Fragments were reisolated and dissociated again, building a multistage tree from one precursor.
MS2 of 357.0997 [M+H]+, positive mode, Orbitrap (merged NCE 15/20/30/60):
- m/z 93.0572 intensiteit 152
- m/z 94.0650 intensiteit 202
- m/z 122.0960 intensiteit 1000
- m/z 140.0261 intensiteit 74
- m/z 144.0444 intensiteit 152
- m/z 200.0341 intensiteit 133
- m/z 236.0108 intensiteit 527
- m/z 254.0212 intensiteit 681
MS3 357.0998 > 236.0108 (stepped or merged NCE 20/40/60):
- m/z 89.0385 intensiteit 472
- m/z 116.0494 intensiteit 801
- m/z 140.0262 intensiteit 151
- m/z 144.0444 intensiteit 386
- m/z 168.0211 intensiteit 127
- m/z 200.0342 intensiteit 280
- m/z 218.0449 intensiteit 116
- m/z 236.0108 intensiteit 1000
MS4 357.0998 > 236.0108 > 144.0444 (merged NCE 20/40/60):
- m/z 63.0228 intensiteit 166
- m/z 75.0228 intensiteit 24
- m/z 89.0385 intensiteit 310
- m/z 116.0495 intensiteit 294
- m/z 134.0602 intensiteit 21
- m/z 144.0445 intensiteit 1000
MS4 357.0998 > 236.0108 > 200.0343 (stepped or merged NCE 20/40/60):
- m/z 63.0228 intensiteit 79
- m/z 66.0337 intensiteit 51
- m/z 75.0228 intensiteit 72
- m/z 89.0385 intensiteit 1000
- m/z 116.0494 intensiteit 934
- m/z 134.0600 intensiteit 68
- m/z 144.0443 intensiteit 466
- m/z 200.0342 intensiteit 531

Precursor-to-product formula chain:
C19H18ClN2O3+ -(C8H11N)-> C11H7ClNO3+ -(C2HClO2)-> C9H6NO+
C19H18ClN2O3+ -(C8H11N)-> C11H7ClNO3+ -(ClH)-> C11H6NO3+
1. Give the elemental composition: C19H17ClN2O3
2. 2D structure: CCN(C(=O)c1c(O)c2c(Cl)cccc2n(C)c1=O)c1ccccc1
3. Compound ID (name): Laquinimod
